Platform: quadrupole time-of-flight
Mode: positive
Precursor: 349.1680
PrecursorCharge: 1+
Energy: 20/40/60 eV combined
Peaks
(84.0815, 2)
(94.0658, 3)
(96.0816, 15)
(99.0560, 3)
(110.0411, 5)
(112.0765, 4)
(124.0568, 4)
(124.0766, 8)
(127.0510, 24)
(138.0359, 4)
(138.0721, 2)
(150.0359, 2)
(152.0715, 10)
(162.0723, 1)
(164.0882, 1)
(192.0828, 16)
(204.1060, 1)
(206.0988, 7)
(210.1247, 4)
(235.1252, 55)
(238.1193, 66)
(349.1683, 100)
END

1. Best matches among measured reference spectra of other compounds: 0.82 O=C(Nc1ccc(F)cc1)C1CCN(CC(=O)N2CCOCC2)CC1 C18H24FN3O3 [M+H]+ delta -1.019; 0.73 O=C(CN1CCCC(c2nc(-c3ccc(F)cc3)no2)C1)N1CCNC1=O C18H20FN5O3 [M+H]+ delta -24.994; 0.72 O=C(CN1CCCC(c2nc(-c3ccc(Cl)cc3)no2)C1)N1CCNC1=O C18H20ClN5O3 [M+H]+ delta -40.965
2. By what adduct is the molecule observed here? [M+H]+
3. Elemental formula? C17H21FN4O3
4. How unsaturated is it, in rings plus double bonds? 9
5. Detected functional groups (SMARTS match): amide, imide, tertiary amine, urea, benzene ring, piperidine, aryl fluoride
6. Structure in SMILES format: O=C(Nc1ccc(F)cc1)C1CCN(CC(=O)N2CCNC2=O)CC1
